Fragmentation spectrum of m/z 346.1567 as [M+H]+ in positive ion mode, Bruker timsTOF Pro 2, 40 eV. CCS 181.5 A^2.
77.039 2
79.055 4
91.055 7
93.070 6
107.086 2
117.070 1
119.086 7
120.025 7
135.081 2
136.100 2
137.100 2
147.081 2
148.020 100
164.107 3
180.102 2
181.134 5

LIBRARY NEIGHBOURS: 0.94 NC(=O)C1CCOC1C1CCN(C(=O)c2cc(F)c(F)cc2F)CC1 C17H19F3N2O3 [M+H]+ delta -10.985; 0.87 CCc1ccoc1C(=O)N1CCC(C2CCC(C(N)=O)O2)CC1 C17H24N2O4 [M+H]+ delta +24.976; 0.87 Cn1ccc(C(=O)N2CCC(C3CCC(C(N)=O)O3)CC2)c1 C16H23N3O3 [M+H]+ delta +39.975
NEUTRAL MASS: 345.1489
FORMULA: C18H20FN3O3
PRECURSOR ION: C18H21FN3O3+
DIAGNOSTIC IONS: 77.039 = phenyl
RDBE: 10
GROUPS: amide, nitrile, benzene ring, piperidine, aryl fluoride
SMILES: N#Cc1cc(C(=O)N2CCC(C3OCCC3C(N)=O)CC2)ccc1F
